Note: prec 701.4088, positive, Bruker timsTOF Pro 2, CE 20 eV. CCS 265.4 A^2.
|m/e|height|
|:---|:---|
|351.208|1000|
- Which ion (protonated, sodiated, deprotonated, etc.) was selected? [2M+H]+
- Best-fit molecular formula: C19H27FN2O3
- Index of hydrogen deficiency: 7
